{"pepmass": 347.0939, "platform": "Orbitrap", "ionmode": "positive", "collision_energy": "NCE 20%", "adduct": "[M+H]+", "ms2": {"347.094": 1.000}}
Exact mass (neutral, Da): 346.0873. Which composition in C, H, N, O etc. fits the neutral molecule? C21H15ClN2O.
